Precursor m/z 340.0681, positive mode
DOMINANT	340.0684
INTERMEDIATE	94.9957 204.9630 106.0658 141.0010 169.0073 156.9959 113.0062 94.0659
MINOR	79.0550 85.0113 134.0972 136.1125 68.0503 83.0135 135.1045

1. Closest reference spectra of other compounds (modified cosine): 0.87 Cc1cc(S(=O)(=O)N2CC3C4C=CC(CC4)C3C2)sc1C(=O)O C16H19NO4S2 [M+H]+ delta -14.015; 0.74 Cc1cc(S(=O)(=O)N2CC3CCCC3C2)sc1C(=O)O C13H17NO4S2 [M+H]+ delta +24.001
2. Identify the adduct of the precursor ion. [M+H]+
3. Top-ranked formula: C15H17NO4S2
4. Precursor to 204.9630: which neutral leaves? C9H13N
5. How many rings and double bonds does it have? 8
6. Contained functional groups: carboxylic acid; sulfonamide; pyrrolidine; thiophene
7. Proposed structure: Cc1cc(S(=O)(=O)N2CC3C4C=CC(C4)C3C2)sc1C(=O)O
8. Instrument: Bruker timsTOF Pro 2
9. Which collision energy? 20/40/60 eV combined
10. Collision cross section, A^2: 171.3
